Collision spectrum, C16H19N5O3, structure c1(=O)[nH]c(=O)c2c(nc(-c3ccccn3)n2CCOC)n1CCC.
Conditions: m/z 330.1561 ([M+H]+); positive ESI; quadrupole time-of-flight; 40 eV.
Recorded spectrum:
105.0450 23
109.0401 13
143.0607 5
158.0719 5
170.0723 10
171.0559 10
185.0827 7
187.0621 18
212.0613 4
213.0415 32
213.0778 28
230.0677 34
239.0571 13
256.0835 100
272.1144 10
298.1302 33
